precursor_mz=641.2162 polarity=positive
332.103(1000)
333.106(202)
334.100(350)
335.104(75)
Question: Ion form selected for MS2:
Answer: [2M+Na]+
Question: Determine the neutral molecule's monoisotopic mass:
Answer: 309.1132
Question: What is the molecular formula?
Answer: C16H20ClNO3
Question: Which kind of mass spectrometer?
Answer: Bruker timsTOF Pro 2
Question: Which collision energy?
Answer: 20 eV
Question: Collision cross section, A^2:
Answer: 237.0
